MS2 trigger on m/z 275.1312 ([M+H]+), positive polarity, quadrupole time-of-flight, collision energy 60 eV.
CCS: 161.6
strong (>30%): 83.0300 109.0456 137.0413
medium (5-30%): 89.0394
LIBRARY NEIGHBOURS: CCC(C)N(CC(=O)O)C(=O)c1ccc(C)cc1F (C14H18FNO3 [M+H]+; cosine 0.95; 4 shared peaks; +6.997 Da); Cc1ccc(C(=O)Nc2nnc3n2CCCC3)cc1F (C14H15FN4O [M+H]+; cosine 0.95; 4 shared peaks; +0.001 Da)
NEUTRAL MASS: 274.1230
FORMULA: C14H15FN4O
FRAGMENTS: 137.0413 C8H6FO+, 109.0456 C7H6F+
SMILES: Cc1ccc(F)c(C(=O)Nc2nnc(C3CC3)n2C)c1
NAME: N-(5-cyclopropyl-4-methyl-4H-1,2,4-triazol-3-yl)-2-fluoro-5-methylbenzamide
